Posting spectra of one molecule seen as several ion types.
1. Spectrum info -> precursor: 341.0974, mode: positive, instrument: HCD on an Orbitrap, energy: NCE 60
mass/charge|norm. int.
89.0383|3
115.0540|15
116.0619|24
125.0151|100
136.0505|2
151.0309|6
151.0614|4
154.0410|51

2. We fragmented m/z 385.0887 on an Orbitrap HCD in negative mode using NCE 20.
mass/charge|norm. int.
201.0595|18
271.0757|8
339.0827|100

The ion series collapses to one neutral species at 340.0901 from 341.0974 as [M+H]+, 340.0905 from 385.0887 as [M+HCOO]-.
{"formula": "C15H15ClF2N4O", "fragments": "from the [M+HCOO]- precursor, 339.0827 C15H14ClF2N4O-; 271.0757 C14H12ClN4-; 201.0595 C7H7F2N4O-", "smiles": "Cn1ncc(NC(=O)N2CC(c3ccc(Cl)cc3)C2)c1C(F)F"}
